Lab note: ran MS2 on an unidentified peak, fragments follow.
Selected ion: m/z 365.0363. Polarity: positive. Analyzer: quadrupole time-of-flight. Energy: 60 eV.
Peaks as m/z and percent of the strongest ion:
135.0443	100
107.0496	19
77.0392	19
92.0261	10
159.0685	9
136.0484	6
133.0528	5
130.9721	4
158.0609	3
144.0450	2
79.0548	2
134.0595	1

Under [M+H]+, neutral M equals 365.0363 - 1.0073 = 364.0290 Da.
Elemental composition C16H13ClN2O4S (+1.6 ppm, RDBE 11), picked from 168 formulas within 10 ppm.
What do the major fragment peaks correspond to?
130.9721 C5H4ClS+, loss of C11H10N2O4
107.0496 C7H7O+, loss of C9H7ClN2O3S
77.0392 C6H5+, loss of C10H9ClN2O4S; phenyl
Fragment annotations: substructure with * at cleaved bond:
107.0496 *c1ccc(OC)cc1
So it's COc1ccc(-c2nc(CS(=O)(=O)c3cccc(Cl)c3)no2)cc1, which fits C16H13ClN2O4S.
